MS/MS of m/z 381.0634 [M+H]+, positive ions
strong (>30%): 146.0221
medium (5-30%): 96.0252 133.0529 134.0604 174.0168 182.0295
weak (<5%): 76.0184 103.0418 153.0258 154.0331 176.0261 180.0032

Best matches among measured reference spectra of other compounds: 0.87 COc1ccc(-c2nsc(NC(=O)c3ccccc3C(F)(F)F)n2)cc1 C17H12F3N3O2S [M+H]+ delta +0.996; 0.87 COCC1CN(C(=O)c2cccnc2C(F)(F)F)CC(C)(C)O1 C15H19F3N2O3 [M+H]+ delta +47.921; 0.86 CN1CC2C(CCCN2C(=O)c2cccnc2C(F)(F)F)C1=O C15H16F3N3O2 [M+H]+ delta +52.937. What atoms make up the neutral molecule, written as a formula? C16H11F3N4O2S. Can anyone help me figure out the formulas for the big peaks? 174.0168 C7H3F3NO+, 153.0258 C7H3F2N2+, 146.0221 C6H3F3N+. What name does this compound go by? N-[3-(4-methoxyphenyl)-1,2,4-thiadiazol-5-yl]-2-(trifluoromethyl)pyridine-3-carboxamide. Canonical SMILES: COc1ccc(-c2nsc(NC(=O)c3cccnc3C(F)(F)F)n2)cc1. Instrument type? Bruker timsTOF Pro 2. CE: 60 eV. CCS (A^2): 182.0.
